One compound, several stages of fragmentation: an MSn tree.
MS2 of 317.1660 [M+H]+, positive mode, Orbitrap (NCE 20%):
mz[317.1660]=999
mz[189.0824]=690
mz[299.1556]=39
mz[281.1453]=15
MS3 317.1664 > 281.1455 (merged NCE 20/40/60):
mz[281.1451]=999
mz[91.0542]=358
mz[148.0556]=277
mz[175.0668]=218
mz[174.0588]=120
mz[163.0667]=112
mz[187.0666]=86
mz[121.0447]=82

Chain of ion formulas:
C18H22FN2O2+ -(H4O2)-> C18H18FN2+
Question: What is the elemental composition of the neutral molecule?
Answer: C18H21FN2O2
Question: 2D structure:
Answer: OC1CCC(C(O)CC2c3c(F)cccc3-c3cncn32)CC1
